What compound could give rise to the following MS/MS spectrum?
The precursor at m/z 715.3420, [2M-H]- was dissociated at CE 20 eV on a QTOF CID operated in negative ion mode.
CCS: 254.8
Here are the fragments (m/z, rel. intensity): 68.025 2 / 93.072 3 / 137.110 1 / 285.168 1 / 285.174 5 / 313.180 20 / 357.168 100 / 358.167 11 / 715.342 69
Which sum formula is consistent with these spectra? C17H22N6O3. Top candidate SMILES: C#CCCC1(CCC(=O)NC2CCCCC2n2cc(C(=O)O)nn2)N=N1.
